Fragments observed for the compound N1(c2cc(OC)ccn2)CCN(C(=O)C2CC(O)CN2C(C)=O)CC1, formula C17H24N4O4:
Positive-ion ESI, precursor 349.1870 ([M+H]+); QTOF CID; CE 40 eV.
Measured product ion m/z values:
68.0502 32 C4H6N+
86.0605 999 C4H8NO+
128.0713 394 C6H10NO2+
151.0877 83 C8H11N2O+
194.1295 142 C10H16N3O+
CCS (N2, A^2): 178.3
